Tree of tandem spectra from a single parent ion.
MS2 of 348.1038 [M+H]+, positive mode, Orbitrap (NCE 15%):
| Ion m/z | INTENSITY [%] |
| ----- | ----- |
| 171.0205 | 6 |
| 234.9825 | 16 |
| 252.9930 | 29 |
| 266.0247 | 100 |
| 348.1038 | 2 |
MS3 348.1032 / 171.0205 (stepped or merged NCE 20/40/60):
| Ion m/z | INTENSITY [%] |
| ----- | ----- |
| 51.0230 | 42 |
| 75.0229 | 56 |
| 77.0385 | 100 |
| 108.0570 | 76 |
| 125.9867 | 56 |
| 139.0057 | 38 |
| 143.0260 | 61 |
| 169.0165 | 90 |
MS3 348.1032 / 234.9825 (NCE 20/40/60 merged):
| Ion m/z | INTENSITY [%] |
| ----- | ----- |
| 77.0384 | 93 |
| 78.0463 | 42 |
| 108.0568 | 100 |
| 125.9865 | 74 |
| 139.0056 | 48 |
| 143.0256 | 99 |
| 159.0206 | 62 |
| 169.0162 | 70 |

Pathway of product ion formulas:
C15H23ClNO4S+, minus C7H15NO2S gives C8H8ClO2+
C15H23ClNO4S+, minus C7H15N gives C8H8ClO4S+
1. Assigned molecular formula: C15H22ClNO4S
2. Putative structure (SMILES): COc1cc(S(=O)(=O)N(C)C2CCCCC2)c(OC)cc1Cl
